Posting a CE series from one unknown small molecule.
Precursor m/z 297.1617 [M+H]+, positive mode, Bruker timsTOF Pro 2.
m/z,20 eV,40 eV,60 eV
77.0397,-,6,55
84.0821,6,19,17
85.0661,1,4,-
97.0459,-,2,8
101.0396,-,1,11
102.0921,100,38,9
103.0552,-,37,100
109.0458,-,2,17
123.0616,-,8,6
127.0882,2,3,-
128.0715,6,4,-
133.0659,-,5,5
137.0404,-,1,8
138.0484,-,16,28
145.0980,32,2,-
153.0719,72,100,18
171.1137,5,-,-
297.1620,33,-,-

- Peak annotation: 153.0719 C9H10FO+, 145.0980 C6H13N2O2+, 138.0484 C8H7FO+, 109.0458 C7H6F+, 102.0921 C5H12NO+, 84.0821 C5H10N+
- Molecular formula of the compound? C15H21FN2O3
- Annotation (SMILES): COc1cccc(F)c1C(C)NC(=O)N1CCCC1CO
